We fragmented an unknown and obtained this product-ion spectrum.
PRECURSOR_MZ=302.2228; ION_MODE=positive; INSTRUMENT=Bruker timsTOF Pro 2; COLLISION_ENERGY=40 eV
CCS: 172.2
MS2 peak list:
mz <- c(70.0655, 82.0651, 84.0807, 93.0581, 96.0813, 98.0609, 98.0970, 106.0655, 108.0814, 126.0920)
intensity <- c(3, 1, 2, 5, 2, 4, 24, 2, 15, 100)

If [M+H]+ is correct, the neutral compound is 302.2228 - 1.0073 = 301.2155 Da.
10 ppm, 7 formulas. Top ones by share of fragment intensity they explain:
C18H27N3O +0.4 ppm, 100%
C15H28FN3O2 -3.4 ppm, 99%
C16H32NO2P -5.1 ppm, 99%
C11H24FN9 +5.5 ppm, 34%
C17H32ClNO -5.7 ppm, 87%
Fragments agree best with C18H27N3O, which has 7 rings plus double bonds and a +0.4 ppm error.
The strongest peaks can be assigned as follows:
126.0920 C7H12NO+, loss of C11H16N2
108.0814 C7H10N+, loss of C11H18N2O
98.0970 C6H12N+, loss of C12H16N2O
98.0609 C5H8NO+, loss of C13H20N2
93.0581 C6H7N+, loss of C12H21N2O
Rough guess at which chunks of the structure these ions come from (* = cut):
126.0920 *C(=O)C1CCN(C)CC1
108.0814 *C(*)Nc1ccccc1
98.0970 *C1CCN(C)CC1
93.0581 *Nc1ccccc1
Compound: CN1CCC(C(=O)N2CCCC(Nc3ccccc3)C2)CC1; Formula: C18H27N3O
